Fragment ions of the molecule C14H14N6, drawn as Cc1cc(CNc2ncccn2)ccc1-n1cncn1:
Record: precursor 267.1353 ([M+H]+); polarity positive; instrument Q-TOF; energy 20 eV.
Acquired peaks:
m/z | 108.056 | 118.065 | 145.076 | 160.087 | 172.087 | 198.103 | 267.136
int | 29 | 4 | 6 | 8 | 100 | 3 | 49
annotation | C5H6N3+ | C8H8N+ | - | C9H10N3+ | C10H10N3+ | C12H12N3+ | C14H15N6+
